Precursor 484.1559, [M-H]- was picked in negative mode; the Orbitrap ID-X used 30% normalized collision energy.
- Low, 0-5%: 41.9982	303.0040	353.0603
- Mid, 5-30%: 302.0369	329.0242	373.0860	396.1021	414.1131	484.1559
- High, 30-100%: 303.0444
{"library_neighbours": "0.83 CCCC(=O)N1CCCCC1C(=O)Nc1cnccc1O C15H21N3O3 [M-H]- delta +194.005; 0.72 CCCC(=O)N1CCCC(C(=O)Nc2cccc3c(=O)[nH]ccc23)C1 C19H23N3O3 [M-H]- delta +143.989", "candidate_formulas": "C24H25ClFN5O3 (+0.4 ppm), C22H24FN7O3S (-2.8 ppm), C33H24FNS (+3.8 ppm), C17H36Cl2F2N3O2PS (+4.3 ppm), C15H30F3N3O9S (-4.8 ppm); 157 CHNOPSFCl formulas within 5 ppm", "formula": "C24H25ClFN5O3", "smiles": "CN(C)CC=CC(=O)Nc1cc2c(Nc3ccc(F)c(Cl)c3)ncnc2cc1OC1CCOC1", "name": "Afatinib"}
